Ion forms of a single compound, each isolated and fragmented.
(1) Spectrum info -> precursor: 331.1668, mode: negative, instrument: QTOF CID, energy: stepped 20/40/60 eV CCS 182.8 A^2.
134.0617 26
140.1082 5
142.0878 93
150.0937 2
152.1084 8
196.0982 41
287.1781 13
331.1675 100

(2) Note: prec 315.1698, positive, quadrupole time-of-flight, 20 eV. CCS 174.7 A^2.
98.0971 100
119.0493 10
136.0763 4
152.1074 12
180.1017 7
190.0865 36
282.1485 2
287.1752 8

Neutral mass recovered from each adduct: 332.1741 from 331.1668 as [M-H]-; 332.1731 from 315.1698 as [M+H-H2O]+.
FORMULA: C18H24N2O4
FRAGMENTS: from the [M-H]- precursor, 287.1781 C17H23N2O2-, 196.0982 C10H14NO3-, 152.1084 C9H14NO-, 142.0878 C7H12NO2-, 134.0617 C8H8NO-
SMILES: Cc1ccccc1C(=O)NCCC(=O)NC1(C(=O)O)CCCCC1
